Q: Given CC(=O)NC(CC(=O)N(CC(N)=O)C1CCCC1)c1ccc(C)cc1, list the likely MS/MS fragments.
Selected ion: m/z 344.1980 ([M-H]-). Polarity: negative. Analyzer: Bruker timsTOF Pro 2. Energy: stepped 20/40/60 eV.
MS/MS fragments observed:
# ProductMz,intensity
139.087,0.07
141.103,0.24
172.076,0.03
173.085,0.04
198.079,0.03
242.155,0.31
285.161,1.00
344.198,0.12
CCS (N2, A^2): 197.2
